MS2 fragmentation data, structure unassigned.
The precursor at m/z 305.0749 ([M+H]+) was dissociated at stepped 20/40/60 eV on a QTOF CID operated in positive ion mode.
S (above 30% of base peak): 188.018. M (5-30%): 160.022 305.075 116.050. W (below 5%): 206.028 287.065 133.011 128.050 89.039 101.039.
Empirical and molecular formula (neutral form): C18H12N2OS
What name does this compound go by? N-(3-ethynylphenyl)-2-phenyl-1,3-thiazole-4-carboxamide
Proposed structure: C#Cc1cccc(NC(=O)c2csc(-c3ccccc3)n2)c1
